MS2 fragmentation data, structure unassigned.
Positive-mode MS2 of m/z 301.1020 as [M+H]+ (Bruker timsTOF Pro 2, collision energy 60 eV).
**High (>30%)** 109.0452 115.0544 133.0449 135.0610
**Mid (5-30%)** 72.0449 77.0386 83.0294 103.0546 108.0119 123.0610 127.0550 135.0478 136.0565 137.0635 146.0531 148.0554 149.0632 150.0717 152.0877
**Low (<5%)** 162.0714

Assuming [M+H]+, what neutral mass results? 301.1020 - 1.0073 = 300.0947 Da.
Elemental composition C13H17FN2O3S (+1.1 ppm, RDBE 6), picked from 48 formulas within 10 ppm.
So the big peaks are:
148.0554 C9H7FN+, loss of C4H11NO3S
136.0565 C8H7FN+, loss of C5H11NO3S
135.0610 C9H8F+, loss of C4H10N2O3S
133.0449 C9H6F+, loss of C4H12N2O3S
115.0544 C9H7+, loss of C4H11FN2O3S
109.0452 C7H6F+, loss of C6H12N2O3S; fluorobenzyl
103.0546 C8H7+, loss of C5H11FN2O3S
Likely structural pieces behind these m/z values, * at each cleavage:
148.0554 *NC1CC1c1cccc(F)c1
135.0610 *C1CC1c1cccc(F)c1
133.0449 *C1CC1c1cccc(F)c1
115.0544 *c1cccc(C2CC2*)c1
Solution: 2-(dimethylsulfamoyl)-N-[2-(3-fluorophenyl)cyclopropyl]acetamide (C13H17FN2O3S), SMILES CN(C)S(=O)(=O)CC(=O)NC1CC1c1cccc(F)c1.
